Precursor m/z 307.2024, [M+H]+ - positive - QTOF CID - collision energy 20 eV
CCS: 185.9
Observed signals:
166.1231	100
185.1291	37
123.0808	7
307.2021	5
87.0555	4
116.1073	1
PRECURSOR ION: C17H27N2O3+
FRAGMENTS: 185.1291 C9H17N2O2+, 166.1231 C10H16NO+, 123.0808 C8H11O+, 87.0555 C3H7N2O+
FORMULA: C17H26N2O3
RDBE: 6
GROUPS: alcohol; urea; benzene ring
SMILES: Cc1cc(C)cc(OCCNC(=O)NC2CCC(O)CC2)c1
